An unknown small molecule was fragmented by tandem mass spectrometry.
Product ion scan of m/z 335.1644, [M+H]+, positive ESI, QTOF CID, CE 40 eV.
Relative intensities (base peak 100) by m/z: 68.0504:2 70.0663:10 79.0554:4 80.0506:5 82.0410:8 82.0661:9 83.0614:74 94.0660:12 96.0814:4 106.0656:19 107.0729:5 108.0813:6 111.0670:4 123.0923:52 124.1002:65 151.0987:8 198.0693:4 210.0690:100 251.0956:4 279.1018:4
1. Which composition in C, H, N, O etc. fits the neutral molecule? C17H23ClN4O
2. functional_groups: tertiary amine, benzene ring, pyrrolidine, aryl chloride
3. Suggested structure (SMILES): CC(C)(C)n1cc(CN2CCC(Oc3ccccc3Cl)C2)nn1
